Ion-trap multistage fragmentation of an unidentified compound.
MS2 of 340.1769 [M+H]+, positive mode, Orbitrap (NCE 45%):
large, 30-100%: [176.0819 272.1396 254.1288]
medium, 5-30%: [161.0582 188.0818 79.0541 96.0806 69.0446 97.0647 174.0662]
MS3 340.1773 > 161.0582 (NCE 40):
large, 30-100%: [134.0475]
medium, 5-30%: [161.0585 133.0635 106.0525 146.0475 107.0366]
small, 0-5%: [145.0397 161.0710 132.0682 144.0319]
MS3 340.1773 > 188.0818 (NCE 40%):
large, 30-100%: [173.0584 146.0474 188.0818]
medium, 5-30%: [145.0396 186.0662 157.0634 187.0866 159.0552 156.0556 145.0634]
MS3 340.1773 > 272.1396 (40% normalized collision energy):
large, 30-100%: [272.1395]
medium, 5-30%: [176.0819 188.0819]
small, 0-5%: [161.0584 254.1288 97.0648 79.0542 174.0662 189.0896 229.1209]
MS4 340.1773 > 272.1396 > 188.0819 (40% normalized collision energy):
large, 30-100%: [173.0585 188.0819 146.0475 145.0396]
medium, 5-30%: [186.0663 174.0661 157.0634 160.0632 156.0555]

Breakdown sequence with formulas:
C18H22N5O2+ -(C10H15N2O)-> C8H7N3O+
C18H22N5O2+ -(C8H12N2O)-> C10H10N3O+
C18H22N5O2+ -(C3H4N2)-> C15H18N3O2+ -(C5H8O)-> C10H10N3O+
Elemental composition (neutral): C18H21N5O2. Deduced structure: COc1cccc2c(NC3CC(Cn4ccnc4)CC3O)ncnc12.
